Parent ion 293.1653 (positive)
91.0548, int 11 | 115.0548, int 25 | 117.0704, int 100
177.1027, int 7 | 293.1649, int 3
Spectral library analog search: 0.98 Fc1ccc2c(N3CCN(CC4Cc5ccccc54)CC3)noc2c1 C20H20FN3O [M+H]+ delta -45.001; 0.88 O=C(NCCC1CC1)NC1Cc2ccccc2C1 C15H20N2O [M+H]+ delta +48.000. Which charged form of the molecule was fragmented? [M+H-H2O]+. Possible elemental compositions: C11H24ClFN6O (+0.6 ppm), C19H22N2O2 (+1.5 ppm), C13H28Cl2N4 (-1.7 ppm), C17H27O3P (-3.8 ppm), C12H19FN8O (+6.5 ppm); 25 CHNOPSFCl formulas within 10 ppm. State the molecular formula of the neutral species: C19H22N2O2. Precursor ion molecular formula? C19H21N2O+. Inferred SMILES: CC#Cc1ccc(COC(=O)CCc2c(C)nn(C)c2C)cc1. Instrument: Bruker timsTOF Pro 2. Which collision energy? stepped 20/40/60 eV. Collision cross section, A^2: 166.4.
